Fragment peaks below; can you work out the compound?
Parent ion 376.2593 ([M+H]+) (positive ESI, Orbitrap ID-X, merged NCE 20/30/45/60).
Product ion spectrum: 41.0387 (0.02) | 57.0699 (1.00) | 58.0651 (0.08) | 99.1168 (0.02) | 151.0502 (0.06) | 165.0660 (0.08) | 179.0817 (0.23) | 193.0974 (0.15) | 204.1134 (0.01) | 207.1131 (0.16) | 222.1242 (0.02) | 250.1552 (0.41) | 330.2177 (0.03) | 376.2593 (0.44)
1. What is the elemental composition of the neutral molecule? C21H33N3O3
2. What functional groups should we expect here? ester; amide; aniline nitrogen; pyridine
3. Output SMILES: CCOC(=O)c1ccc(N2CCCN(C(=O)C(C)C(CC)CC)CC2)nc1
4. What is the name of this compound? ethyl 6-[4-(3-ethyl-2-methylpentanoyl)-1,4-diazepan-1-yl]pyridine-3-carboxylate
